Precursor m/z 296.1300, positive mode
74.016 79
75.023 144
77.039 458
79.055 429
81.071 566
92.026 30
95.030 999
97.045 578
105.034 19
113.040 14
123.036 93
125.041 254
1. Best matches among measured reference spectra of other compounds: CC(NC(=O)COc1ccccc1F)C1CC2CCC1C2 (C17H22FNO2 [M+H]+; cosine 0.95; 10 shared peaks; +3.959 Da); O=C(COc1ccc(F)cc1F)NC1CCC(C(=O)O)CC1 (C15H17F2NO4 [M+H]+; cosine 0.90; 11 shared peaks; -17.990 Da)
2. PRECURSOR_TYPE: [M+H]+
3. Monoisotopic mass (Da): 295.1220
4. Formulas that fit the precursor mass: C15H18FNO4 (+2.5 ppm), C12H23Cl2N3O (+3.1 ppm), C10H18F5NO3 (+6.9 ppm), C10H21N3O5S (+8.6 ppm), C10H16F3N5O2 (-9.8 ppm); 27 CHNOPSFCl formulas within 10 ppm
5. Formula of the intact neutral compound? C15H18FNO4
6. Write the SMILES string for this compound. O=C(COc1ccccc1F)NC1CCC(C(=O)O)CC1
7. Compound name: 4-[2-(2-fluorophenoxy)acetamido]cyclohexane-1-carboxylic acid
8. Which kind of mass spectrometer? Bruker timsTOF Pro 2
9. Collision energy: 60 eV
10. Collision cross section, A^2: 172.8
